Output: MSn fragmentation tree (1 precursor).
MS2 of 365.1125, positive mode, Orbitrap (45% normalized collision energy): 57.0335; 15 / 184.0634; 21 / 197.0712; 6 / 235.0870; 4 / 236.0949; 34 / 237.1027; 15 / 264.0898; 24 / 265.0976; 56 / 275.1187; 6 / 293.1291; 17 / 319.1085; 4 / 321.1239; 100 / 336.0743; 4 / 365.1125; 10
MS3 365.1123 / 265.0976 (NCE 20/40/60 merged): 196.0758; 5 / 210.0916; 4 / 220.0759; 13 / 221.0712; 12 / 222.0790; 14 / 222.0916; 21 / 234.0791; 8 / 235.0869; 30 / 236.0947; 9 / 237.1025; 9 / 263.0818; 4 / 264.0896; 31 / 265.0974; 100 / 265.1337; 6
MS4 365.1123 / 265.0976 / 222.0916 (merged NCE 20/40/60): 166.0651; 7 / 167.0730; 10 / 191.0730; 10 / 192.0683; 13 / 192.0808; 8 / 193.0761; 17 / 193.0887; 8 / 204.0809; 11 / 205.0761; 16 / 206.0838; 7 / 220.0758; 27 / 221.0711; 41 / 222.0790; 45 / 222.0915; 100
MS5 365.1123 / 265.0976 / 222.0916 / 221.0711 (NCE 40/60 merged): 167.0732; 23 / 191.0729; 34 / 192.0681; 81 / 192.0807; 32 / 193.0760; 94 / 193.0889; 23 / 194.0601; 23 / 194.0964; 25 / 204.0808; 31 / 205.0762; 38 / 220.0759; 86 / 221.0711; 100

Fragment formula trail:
C20H17N2O5+, minus C4H4O3 gives C16H13N2O2+, minus CHNO gives C15H12NO+
{"adduct": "[M+H]+", "formula": "C20H16N2O5", "smiles": "CCC1(O)C(=O)OCc2c1cc1n(c2=O)Cc2cc3c(O)cccc3nc2-1", "name": "10-Hydroxycamptothecin"}
